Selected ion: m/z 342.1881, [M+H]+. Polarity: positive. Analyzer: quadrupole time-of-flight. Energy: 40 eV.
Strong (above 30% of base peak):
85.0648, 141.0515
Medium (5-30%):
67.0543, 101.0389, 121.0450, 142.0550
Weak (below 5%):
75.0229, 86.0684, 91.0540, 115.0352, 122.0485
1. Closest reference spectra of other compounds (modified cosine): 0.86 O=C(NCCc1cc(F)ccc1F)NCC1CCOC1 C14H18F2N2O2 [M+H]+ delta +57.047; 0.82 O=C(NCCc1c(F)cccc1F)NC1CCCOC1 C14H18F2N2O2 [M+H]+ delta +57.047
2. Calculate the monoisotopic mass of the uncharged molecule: 341.1803
3. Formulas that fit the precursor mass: C13H23N7O4 (-1.0 ppm), C18H25F2NO3 (+1.7 ppm), C15H30Cl2FN3 (+2.2 ppm); 32 CHNOPSFCl formulas within 10 ppm
4. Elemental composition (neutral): C18H25F2NO3
5. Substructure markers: 91.0540 = benzyl/tropylium
6. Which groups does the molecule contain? amide, benzene ring, aryl fluoride
7. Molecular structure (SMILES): CC(NC(=O)C(OCC1CCCO1)C(C)C)c1ccc(F)c(F)c1
8. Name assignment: N-[1-(3,4-difluorophenyl)ethyl]-3-methyl-2-[(oxolan-2-yl)methoxy]butanamide
